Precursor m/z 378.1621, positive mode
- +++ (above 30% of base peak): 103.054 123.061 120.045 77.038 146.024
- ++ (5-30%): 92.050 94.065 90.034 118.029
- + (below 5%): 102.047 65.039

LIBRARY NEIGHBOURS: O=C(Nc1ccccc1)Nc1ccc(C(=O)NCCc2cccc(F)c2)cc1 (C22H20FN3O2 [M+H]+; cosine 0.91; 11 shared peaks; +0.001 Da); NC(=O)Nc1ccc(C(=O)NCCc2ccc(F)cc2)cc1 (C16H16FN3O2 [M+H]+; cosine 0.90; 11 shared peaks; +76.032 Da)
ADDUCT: [M+H]+
CANDIDATE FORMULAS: C23H24NO2P (+0.9 ppm), C22H20FN3O2 (+2.3 ppm), C16H28ClF4NS (-5.0 ppm), C13H23F4N3O5 (-6.8 ppm); 95 CHNOPSFCl formulas within 10 ppm
FORMULA: C22H20FN3O2
PRECURSOR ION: C22H21FN3O2+
FRAGMENTS: 123.061 C8H8F+; 120.045 C7H6NO+; 103.054 C8H7+
SMILES: O=C(Nc1ccccc1)Nc1ccc(C(=O)NCCc2ccccc2F)cc1
INSTRUMENT: Bruker timsTOF Pro 2
COLLISION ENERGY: 60 eV
CCS: 198.7
